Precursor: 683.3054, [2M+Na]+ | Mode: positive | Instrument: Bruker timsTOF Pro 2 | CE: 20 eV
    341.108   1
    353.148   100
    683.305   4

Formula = C18H22N2O4
